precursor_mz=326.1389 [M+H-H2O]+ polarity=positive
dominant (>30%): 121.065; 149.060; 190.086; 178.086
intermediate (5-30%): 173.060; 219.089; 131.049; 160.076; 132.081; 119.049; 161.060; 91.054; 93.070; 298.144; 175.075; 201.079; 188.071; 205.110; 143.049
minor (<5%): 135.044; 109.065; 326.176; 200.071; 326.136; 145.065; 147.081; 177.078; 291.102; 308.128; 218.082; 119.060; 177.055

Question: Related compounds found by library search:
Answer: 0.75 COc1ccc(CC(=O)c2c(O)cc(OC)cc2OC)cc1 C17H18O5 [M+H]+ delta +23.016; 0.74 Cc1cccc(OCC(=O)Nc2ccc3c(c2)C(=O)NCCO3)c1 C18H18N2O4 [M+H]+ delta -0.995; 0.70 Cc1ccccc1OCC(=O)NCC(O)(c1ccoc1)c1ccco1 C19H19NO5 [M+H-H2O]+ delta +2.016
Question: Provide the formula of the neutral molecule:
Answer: C19H21NO5
Question: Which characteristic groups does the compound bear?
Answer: amide; alcohol; benzene ring
Question: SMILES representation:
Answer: Cc1ccccc1OCC(=O)NCC(C)(O)c1ccc2c(c1)OCO2
Question: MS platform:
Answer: Orbitrap ID-X
Question: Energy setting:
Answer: 30% (normalized)
